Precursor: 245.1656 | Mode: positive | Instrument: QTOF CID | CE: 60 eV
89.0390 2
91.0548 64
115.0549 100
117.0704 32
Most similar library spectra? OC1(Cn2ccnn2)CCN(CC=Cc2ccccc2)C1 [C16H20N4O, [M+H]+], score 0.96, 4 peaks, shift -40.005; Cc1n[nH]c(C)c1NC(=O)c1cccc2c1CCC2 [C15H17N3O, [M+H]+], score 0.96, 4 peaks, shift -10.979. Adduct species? [M+H]+. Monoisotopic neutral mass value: 244.1576. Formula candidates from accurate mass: C15H20N2O (+3.1 ppm), C13H25O2P (-3.7 ppm), C10H20F4N2 (+8.4 ppm); 6 CHNOPSFCl formulas within 10 ppm. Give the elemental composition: C15H20N2O. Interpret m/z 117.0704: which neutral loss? C6H12N2O. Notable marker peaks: 91.0548 = benzyl/tropylium. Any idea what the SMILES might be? c1ccc2c(c1)CC(NC(=O)NCCC1CC1)C2.
